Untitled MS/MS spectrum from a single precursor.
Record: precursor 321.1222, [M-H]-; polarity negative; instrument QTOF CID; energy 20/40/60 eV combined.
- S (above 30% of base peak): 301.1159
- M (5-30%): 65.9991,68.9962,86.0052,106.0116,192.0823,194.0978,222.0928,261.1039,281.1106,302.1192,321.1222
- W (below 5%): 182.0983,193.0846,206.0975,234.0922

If [M-H]- is correct, the neutral compound is 321.1222 + 1.0073 = 322.1295 Da.
Formula: C17H17F3N2O, +0.6 ppm, RDBE 9 (one of 50 candidates at 10 ppm).
What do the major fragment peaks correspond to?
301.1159 C17H15F2N2O-, loss of hydrogen fluoride (FH)
261.1039 C17H13N2O-, loss of F3H3
222.0928 C15H12NO-, loss of C2H4F3N
194.0978 C14H12N-, loss of C3H4F3NO
106.0116 C3H2F2NO-, loss of C14H14FN
86.0052 C3HFNO-, loss of C14H15F2N
65.9991 C3NO-, loss of C14H16F3N
Putative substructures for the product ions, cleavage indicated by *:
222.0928 *C(=O)CNc1ccccc1Cc1ccccc1
194.0978 *CNc1ccccc1Cc1ccccc1
Final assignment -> 2-[(2-benzylphenyl)amino]-N-(2,2,2-trifluoroethyl)acetamide, C17H17F3N2O, O=C(CNc1ccccc1Cc1ccccc1)NCC(F)(F)F
